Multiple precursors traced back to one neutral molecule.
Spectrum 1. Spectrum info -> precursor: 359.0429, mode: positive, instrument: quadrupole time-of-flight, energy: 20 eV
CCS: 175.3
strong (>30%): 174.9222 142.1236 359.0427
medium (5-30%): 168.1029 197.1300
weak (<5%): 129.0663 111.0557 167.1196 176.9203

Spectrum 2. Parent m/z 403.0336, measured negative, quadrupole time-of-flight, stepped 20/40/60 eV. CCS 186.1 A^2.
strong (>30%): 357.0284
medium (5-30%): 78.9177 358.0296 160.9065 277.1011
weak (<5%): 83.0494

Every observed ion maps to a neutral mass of 358.0356 from 359.0429 as [M+H]+; 358.0354 from 403.0336 as [M+HCOO]-.
FORMULA	C14H19BrN2O2S
FRAGMENTS	from the [M+HCOO]- precursor, 357.0284 C14H18BrN2O2S-, 277.1011 C14H17N2O2S-, 160.9065 C4H2BrS-, 78.9177 Br-
SMILES	CC1(C2CC2)CN(C(=O)NCc2ccc(Br)s2)CCO1
